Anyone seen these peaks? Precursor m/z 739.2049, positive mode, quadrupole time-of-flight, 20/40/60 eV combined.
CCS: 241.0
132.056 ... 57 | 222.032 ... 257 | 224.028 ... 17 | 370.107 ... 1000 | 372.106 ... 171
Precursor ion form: [2M+H]+. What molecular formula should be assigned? C18H16ClN5O2. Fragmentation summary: 370.107 C18H17ClN5O2+, 222.032 C11H9ClNO2+, 132.056 C7H6N3+. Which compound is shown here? 2-chloro-N-({3H-imidazo[4,5-b]pyridin-2-yl}methyl)-5-(2-oxopyrrolidin-1-yl)benzamide. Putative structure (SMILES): O=C(NCc1nc2cccnc2[nH]1)c1cc(N2CCCC2=O)ccc1Cl.
